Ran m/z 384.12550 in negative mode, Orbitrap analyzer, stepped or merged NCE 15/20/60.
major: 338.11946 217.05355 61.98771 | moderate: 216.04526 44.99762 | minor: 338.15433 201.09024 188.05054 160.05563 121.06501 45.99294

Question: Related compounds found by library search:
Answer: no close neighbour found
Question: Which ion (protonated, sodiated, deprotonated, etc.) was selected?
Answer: [M+HCOO]-
Question: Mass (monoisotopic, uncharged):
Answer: 339.1271
Question: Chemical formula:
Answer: C20H18FNO3
Question: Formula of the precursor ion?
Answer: C21H19FNO5-
Question: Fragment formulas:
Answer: 338.11946 C20H17FNO3-
Question: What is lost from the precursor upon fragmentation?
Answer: CH2O2 (formic acid from the adduct) to 338.11946
Question: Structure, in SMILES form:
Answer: Cc1ccc(OCc2ccc(C(=O)Nc3ccc(F)cc3)o2)cc1C
